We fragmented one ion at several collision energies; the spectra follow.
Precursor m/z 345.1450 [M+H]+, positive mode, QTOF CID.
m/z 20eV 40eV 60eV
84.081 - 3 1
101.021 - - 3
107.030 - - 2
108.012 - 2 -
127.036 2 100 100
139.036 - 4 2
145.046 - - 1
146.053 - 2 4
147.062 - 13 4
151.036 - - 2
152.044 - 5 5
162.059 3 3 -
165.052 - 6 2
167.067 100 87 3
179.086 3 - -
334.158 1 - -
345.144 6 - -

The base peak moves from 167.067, C10H9F2+, at the lowest energy to 127.036, C7H5F2+, at the highest.
Formula: C16H22F2N2O2S
Smiles: CS(=O)(=O)N1CCC(NC(c2cc(F)ccc2F)C2CC2)CC1
